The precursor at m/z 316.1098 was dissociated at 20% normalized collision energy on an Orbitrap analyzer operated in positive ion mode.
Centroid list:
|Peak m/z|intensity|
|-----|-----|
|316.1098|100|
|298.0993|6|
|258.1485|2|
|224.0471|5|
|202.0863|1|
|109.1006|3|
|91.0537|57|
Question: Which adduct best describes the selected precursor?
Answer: [M+H]+
Question: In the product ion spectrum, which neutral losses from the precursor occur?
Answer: H2O (water) to 298.0993; C7H8 (toluene) to 224.0471
Question: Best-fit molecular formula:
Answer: C18H18ClNO2
Question: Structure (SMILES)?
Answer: O=C(O)C1CN(Cc2ccccc2)CC1c1ccc(Cl)cc1
Question: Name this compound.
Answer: Trans-1-benzyl-4-(4-chlorophenyl)pyrrolidine-3-carboxylic acid
